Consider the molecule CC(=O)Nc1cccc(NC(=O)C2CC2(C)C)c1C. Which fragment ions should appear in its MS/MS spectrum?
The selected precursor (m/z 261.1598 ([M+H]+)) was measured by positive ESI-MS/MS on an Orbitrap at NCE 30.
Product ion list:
97.065,67 [C6H9O+] / 123.091,15 [C7H11N2+] / 124.075,21 / 149.071,15 [C8H9N2O+] / 165.102,100 [C9H13N2O+] / 191.081,18 [C10H11N2O2+] / 243.150,27 [C15H19N2O+] / 261.160,20 [C15H21N2O2+]
